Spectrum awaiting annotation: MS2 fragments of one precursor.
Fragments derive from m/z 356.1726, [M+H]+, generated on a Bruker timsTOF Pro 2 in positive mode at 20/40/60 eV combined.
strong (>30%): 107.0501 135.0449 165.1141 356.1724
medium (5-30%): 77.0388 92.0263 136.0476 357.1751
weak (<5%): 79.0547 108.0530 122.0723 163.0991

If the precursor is [M+H]+, then M = 356.1726 - 1.0073 = 355.1653 Da.
Even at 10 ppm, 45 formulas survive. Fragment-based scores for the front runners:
C15H22FN5O4 -0.7 ppm, 91%
C16H26N3O4P -2.2 ppm, 91%
C18H21N5O3 +2.5 ppm, 91%
C12H22N9O2P +5.4 ppm, 91%
C15H25N5O3S -7.0 ppm, 91%
Tied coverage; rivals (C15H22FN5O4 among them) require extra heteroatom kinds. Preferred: C18H21N5O3, +2.5 ppm, RDBE 11.
The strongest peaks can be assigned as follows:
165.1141 C8H13N4+, loss of C10H9NO3
135.0449 C8H7O2+, loss of C10H15N5O; methylenedioxybenzyl or methoxybenzoyl
122.0723 C6H8N3+, loss of C12H14N2O3
107.0501 C7H7O+, loss of C11H15N5O2
92.0263 C4H2N3+, loss of C14H20N2O3
77.0388 C6H5+, loss of C12H17N5O3; phenyl
Fragment-to-structure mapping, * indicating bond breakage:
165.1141 *N1CCn2c(nnc2C2CC2)C1
135.0449 *C(=O)c1cccc(OC)c1
107.0501 *c1cccc(OC)c1
77.0388 *c1cccc(*)c1
Formula C18H21N5O3 - structure COc1cccc(C(=O)NCC(=O)N2CCn3c(nnc3C3CC3)C2)c1.
